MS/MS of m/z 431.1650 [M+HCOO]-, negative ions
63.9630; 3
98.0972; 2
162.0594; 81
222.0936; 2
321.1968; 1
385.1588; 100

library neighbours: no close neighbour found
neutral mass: 386.1664
formula: C21H26N2O3S
precursor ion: C22H27N2O5S-
fragments: 385.1588 C21H25N2O3S-; 162.0594 C6H12NO2S-; 63.9630 O2S-
smiles: Cc1cc(CNC(=O)N2CCS(=O)(=O)CC(C)C2)ccc1-c1ccccc1
instrument: Bruker timsTOF Pro 2
collision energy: stepped 20/40/60 eV
ccs: 203.7
